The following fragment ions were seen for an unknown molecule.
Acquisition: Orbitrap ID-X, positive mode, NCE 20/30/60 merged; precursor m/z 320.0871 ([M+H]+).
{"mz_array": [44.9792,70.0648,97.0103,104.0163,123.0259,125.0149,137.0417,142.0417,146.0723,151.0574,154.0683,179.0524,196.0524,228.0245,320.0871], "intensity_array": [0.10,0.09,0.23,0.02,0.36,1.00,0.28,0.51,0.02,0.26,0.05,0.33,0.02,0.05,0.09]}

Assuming [M+H]+, what neutral mass results? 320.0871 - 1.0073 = 319.0798 Da.
30 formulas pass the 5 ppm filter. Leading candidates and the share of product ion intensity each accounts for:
C17H18ClNOS +0.2 ppm, 100%
C16H18NO2PS +0.7 ppm, 100%
C12H15F2N3O3S -1.2 ppm, 100%
C15H14FN3O2S +2.3 ppm, 100%
Explained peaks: C17H18ClNOS ties C16H18NO2PS. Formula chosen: C17H18ClNOS (+0.2 ppm, RDBE 9).
Reading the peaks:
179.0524 C10H11OS+, loss of C7H8ClN
142.0417 C7H9ClN+, loss of C10H10OS
137.0417 C8H9S+, loss of C9H10ClNO
125.0149 C7H6Cl+, loss of C10H13NOS; chlorobenzyl
123.0259 C7H7S+, loss of C10H12ClNO
Annotation: Cc1ccc(SCCC(=O)NCc2ccccc2Cl)cc1, C17H18ClNOS
